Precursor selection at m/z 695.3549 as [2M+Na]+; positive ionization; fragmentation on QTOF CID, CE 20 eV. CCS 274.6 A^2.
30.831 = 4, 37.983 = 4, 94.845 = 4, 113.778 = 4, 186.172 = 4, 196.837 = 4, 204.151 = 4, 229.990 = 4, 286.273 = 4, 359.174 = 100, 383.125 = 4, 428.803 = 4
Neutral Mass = 336.1838
Formula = C21H24N2O2
Smiles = Cc1cc2c(cc1C)C1(CCO2)CC1C(=O)NC(C)c1ccccn1
